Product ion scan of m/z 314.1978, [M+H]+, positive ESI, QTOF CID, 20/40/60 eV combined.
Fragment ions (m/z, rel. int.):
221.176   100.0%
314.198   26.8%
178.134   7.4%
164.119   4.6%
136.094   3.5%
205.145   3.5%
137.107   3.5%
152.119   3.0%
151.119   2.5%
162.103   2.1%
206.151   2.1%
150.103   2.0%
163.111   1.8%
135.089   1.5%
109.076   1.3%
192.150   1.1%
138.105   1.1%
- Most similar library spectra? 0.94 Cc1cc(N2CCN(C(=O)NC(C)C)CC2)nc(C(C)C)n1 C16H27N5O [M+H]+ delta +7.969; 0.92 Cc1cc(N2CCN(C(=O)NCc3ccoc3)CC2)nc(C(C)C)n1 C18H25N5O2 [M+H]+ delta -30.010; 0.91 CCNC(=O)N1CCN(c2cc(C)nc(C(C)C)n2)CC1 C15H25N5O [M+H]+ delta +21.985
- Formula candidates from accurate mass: C17H23N5O (+0.8 ppm), C14H24FN5O2 (-2.8 ppm), C12H29FN3O3P (-8.1 ppm); 18 CHNOPSFCl formulas within 10 ppm
- Formula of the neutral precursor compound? C17H23N5O
- Assign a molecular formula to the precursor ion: C17H24N5O+
- Which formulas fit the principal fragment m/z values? 221.176 C12H21N4+; 205.145 C11H17N4+; 178.134 C10H16N3+; 164.119 C9H14N3+; 137.107 C8H13N2+
- Which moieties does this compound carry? amide; piperazine; pyrimidine
- Any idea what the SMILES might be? Cc1cc(N2CCN(C(=O)c3ccc[nH]3)CC2)nc(C(C)C)n1
